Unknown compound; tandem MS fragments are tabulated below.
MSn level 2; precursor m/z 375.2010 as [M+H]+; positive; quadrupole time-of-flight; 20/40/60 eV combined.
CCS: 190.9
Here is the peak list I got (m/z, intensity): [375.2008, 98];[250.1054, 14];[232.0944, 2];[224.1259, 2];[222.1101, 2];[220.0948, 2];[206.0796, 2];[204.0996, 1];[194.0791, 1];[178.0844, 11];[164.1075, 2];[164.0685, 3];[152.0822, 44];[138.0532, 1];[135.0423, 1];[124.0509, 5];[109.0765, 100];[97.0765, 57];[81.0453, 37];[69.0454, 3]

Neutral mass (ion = [M+H]+): 375.2010 - 1.0073 = 374.1937 Da.
Formula: C17H25F3N4O2, +2.0 ppm, RDBE 6 (one of 67 candidates at 10 ppm).
MS2 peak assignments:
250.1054 C11H15F3NO2+, loss of C6H11N3
178.0844 C8H11F3N+, loss of C9H15N3O2
152.0822 C7H10N3O+, loss of C10H16F3NO
124.0509 C5H6N3O+, loss of C12H20F3NO
109.0765 C6H9N2+, loss of C11H17F3N2O2
97.0765 C5H9N2+, loss of C12H17F3N2O2
69.0454 C3H5N2+, loss of C14H21F3N2O2
Which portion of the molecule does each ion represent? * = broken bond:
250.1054 *C(=O)N1CCC(C(F)(F)F)C2(CCOCC2)C1
152.0822 *C(=O)NCc1cnn(CC)c1
124.0509 *C(=O)NCc1cnn(*)c1
109.0765 *Cc1cnn(CC)c1
Structure: CCn1cc(CNC(=O)N2CCC(C(F)(F)F)C3(CCOCC3)C2)cn1 (C17H25F3N4O2).
Can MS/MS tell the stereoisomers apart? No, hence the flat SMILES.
